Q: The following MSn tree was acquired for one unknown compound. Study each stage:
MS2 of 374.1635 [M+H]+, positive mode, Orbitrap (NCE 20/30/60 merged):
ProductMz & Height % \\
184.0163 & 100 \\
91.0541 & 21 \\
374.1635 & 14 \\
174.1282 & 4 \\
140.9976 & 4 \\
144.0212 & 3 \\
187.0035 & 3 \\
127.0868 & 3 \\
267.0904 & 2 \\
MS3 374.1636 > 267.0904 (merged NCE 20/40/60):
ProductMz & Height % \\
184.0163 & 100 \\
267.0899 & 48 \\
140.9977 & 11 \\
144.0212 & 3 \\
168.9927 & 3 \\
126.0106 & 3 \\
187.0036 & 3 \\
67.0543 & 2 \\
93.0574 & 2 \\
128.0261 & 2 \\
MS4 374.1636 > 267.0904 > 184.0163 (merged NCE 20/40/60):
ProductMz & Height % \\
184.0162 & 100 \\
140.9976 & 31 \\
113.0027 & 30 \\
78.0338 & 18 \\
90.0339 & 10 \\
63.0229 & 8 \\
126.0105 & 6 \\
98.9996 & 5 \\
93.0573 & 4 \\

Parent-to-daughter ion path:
C20H25ClN3O2+ -(C7H9N)-> C13H16ClN2O2+ -(C5H9N)-> C8H7ClNO2+
Question: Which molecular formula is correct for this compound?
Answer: C20H24ClN3O2
Question: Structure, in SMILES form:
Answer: COc1cc(N)c(Cl)cc1C(=O)NC1CCN(Cc2ccccc2)CC1
Question: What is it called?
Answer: Clebopride
